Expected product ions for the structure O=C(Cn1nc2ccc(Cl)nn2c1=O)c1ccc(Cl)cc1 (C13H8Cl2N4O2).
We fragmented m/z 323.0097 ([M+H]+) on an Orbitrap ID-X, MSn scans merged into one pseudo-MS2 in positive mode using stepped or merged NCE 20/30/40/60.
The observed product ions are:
| Peak | m/z | Abundance % | ion |
| :--- | :--- | :--- | :--- |
| 1 | 72.9838 | 18 |  |
| 2 | 75.0228 | 50 | C6H3+ |
| 3 | 93.0082 | 22 |  |
| 4 | 125.0150 | 50 | C7H6Cl+ |
| 5 | 129.0099 | 17 |  |
| 6 | 138.9943 | 55 | C7H4ClO+ |
| 7 | 139.0056 | 38 |  |
| 8 | 155.9957 | 19 |  |
| 9 | 166.0053 | 50 |  |
| 10 | 183.0067 | 80 | C6H4ClN4O+ |
| 11 | 252.0089 | 43 |  |
| 12 | 323.0093 | 100 | C13H9Cl2N4O2+ |
